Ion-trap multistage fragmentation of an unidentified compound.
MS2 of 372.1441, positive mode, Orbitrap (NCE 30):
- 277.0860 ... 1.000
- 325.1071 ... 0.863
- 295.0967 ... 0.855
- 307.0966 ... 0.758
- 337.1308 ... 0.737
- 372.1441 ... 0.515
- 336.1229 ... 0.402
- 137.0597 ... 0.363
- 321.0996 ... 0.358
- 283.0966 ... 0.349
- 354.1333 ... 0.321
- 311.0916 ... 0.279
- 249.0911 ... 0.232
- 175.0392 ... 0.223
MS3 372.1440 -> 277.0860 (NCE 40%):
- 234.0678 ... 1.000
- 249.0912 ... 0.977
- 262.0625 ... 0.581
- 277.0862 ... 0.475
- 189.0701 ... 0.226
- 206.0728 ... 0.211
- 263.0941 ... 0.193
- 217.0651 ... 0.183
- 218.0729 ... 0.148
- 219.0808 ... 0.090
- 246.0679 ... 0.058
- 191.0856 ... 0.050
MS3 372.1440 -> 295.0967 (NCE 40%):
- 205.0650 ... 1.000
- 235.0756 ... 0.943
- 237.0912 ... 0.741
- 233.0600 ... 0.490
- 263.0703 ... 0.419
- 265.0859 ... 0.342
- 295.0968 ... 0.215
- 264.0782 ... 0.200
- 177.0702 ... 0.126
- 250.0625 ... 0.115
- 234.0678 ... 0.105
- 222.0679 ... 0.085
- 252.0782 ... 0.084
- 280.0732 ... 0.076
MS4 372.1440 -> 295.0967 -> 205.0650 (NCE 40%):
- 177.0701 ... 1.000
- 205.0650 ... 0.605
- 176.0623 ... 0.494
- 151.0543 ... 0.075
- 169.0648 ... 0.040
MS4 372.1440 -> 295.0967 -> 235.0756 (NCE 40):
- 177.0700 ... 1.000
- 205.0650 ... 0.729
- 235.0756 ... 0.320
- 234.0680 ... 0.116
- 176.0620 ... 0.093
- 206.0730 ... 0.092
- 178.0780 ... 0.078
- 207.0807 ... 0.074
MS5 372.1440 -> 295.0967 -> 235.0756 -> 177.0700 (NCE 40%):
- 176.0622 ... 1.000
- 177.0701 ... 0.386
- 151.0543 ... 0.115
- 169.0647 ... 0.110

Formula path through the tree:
C20H22NO6+ -(C2H9NO3)-> C18H13O3+
C20H22NO6+ -(C2H7NO2)-> C18H15O4+ -(C3H6O3)-> C15H9O+
C20H22NO6+ -(C2H7NO2)-> C18H15O4+ -(C2H4O2)-> C16H11O2+ -(C2H2O2)-> C14H9+
ADDUCT	[M+H]+
FORMULA	C20H21NO6
SMILES	COc1cc2c(cc1O)C1(Cc3ccc4c(c3C1O)OCO4)[N+](C)([O-])CC2
NAME	Fumaritine N-oxide
